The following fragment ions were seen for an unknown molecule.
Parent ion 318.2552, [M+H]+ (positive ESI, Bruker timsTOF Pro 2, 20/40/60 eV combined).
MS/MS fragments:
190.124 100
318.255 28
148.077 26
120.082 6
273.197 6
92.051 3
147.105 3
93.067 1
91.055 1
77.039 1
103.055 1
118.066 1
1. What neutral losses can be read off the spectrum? C2H7N (dimethylamine or ethylamine) to 273.197
2. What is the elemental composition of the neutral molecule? C19H31N3O
3. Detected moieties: amide; tertiary amine; aniline nitrogen; benzene ring
4. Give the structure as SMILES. CCN(c1ccc(C(=O)NC2(CN(C)C)CCC2)cc1)C(C)C
